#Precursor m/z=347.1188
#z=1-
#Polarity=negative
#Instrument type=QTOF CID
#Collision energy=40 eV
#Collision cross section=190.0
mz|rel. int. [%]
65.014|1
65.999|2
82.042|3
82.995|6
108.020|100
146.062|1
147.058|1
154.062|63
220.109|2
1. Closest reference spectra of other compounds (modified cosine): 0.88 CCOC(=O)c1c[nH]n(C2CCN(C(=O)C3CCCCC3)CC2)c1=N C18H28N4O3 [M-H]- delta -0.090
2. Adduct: [M-H]-
3. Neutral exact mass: 348.1256
4. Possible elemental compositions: C14H14F2N8O (+0.6 ppm), C11H23F3N4OS2 (-1.3 ppm), C16H20N4O3S (+1.3 ppm), C18H21ClN2O3 (+5.8 ppm), C16H25FO3S2 (+9.1 ppm); 86 CHNOPSFCl formulas within 10 ppm
5. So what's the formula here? C16H20N4O3S
6. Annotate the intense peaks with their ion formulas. 154.062 C6H8N3O2-, 108.020 C4H2N3O-, 82.995 C4H3S-
7. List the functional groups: ester, amide, piperidine, thiophene, pyrazole
8. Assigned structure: CCOC(=O)c1c[nH]n(C2CCN(C(=O)c3cccs3)CC2)c1=N
